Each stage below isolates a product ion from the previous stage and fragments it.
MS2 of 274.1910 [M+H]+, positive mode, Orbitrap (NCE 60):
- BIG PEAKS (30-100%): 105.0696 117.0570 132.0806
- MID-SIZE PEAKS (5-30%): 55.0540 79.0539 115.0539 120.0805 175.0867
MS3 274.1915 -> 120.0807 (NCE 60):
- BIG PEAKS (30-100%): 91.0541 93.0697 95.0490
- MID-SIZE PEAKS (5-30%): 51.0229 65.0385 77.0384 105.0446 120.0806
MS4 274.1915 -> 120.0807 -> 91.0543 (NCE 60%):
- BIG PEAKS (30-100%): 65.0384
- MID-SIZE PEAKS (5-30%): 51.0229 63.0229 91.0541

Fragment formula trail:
C16H24N3O+ -(C8H14N2O)-> C8H10N+ -(CH3N)-> C7H7+
Q: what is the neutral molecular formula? C16H23N3O
Resolved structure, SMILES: C(=O)(NCc1ccc2c(c1)CNC2)NC1CCCCC1
So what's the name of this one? 1-cyclohexyl-3-[(2,3-dihydro-1H-isoindol-5-yl)methyl]urea
